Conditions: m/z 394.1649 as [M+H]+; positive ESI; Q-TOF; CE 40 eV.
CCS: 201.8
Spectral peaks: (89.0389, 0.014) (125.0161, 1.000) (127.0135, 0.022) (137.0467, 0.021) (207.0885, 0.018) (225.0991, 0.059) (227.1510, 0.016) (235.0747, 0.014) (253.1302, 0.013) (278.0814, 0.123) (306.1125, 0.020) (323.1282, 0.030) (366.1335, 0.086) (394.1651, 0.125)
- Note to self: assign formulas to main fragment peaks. 366.1335 C16H21ClN5O3+; 225.0991 C9H13N4O3+; 125.0161 C7H6Cl+
- What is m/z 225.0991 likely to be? C9H13N4O3+
- Proposed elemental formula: C18H24ClN5O3
- How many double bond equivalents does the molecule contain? 9
- Proposed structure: CCn1c(C(=O)NCc2ccc(Cl)cc2)nnc1N(C)CC1COCCO1
